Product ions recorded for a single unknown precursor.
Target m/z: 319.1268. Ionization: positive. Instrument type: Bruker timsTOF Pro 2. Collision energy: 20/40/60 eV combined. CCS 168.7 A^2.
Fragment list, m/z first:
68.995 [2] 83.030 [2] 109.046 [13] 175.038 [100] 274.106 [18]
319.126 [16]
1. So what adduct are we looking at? [M+H]+
2. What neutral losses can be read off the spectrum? CH3NO (formamide (or NH3 + CO)) to 274.106
3. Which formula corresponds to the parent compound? C14H17F3N2O3
4. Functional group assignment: amide; tertiary amine; benzene ring; morpholine; trifluoromethyl
5. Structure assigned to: (2R,3S)-2-methyl-4-{[4-(trifluoromethoxy)phenyl]methyl}morpholine-3-carboxamide
6. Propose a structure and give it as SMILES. CC1OCCN(Cc2ccc(OC(F)(F)F)cc2)C1C(N)=O
